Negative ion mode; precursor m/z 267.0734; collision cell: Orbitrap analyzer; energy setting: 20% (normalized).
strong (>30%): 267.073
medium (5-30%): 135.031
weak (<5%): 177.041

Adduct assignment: [M-H]-
Formulas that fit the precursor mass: C10H12N4O5 (-0.3 ppm), C10H18ClFN2OS (-2.1 ppm), C7H13FN4O6 (-4.6 ppm), C11H13FN4OS (+4.7 ppm); 16 CHNOPSFCl formulas within 5 ppm
Determine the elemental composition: C10H12N4O5
RDB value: 7
Which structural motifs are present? alcohol, pyrazole, pyrimidine
Give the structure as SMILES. OCC1OC(n2ncc3c(O)ncnc32)C(O)C1O
